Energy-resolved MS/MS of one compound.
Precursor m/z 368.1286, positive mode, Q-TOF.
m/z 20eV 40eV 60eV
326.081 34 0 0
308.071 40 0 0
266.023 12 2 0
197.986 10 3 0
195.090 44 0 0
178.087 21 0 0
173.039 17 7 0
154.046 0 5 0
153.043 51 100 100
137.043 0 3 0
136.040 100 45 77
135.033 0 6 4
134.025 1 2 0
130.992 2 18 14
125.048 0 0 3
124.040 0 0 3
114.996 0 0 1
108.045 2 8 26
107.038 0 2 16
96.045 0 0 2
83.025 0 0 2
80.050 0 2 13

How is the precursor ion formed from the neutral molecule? [M+H]+
Molecular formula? C16H21N3O5S
Putative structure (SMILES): CC(C)Oc1ccc(C(=O)O)cc1NS(=O)(=O)c1cnn(C(C)C)c1
